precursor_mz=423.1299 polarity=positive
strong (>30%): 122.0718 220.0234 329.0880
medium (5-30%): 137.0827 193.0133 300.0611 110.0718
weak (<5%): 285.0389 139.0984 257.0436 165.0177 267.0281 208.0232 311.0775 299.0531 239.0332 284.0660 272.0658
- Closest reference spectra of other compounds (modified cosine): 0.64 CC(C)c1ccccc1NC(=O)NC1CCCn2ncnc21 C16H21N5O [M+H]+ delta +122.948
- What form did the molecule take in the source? [M+H]+
- Assigned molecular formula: C22H19FN4O2S
- Main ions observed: 329.0880 C16H14FN4OS+; 220.0234 C11H7FNOS+; 122.0718 C6H8N3+
- Assigned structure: O=C(NCc1nnc2n1CCC2)c1sc2cccc(F)c2c1COc1ccccc1
- Instrument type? Bruker timsTOF Pro 2
- Collision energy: 40 eV
- CCS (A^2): 196.3
